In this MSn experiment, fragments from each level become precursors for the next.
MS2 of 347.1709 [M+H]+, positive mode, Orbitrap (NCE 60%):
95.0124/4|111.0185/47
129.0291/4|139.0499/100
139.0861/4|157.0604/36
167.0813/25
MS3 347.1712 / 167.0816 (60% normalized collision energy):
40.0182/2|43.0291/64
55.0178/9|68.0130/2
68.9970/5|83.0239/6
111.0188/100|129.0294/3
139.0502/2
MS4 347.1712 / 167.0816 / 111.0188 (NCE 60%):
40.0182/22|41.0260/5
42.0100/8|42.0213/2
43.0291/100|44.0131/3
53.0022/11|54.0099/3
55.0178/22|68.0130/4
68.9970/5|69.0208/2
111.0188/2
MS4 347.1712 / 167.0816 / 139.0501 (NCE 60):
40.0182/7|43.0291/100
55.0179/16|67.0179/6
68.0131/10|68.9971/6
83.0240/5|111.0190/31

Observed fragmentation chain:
C17H23N4O4+, minus C9H12N2O2 gives C8H11N2O2+, minus C4H8 gives C4H3N2O2+
C17H23N4O4+, minus C9H12N2O2 gives C8H11N2O2+, minus C2H4 gives C6H7N2O2+
formula	C17H22N4O4
smiles	CCOc1nn(CC)cc1C(=O)N1CCN(C(=O)c2ccco2)CC1
